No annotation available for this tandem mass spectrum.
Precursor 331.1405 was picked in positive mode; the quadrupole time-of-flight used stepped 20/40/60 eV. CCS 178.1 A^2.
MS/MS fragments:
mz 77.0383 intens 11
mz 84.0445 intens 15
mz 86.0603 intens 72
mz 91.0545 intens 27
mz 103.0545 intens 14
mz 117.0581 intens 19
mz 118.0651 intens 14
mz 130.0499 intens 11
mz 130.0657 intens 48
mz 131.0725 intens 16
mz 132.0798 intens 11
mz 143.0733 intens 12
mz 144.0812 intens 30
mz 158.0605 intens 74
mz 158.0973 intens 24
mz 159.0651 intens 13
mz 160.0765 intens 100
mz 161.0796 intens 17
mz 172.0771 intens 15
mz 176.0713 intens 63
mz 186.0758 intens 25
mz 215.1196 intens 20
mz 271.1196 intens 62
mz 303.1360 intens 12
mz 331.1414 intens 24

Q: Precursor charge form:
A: [M+H]+
Q: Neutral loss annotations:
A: C2H4O2 (acetic acid) to 271.1196
Q: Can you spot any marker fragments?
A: 77.0383 = phenyl
Q: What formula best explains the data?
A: C16H18N4O4
Q: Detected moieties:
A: carboxylic acid; amide; benzene ring; morpholine
Q: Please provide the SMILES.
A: Cc1cccc(-n2cc(C(=O)N3CCOCC3CC(=O)O)nn2)c1
